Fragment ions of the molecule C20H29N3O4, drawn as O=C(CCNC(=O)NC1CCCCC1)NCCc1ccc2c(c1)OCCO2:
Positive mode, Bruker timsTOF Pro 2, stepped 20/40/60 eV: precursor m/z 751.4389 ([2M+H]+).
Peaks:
100.112 (9) C6H14N+; 163.074 (26) C10H11O2+; 222.116 (7); 251.139 (100) C13H19N2O3+; 277.118 (17) C14H17N2O4+; 376.223 (87) C20H30N3O4+
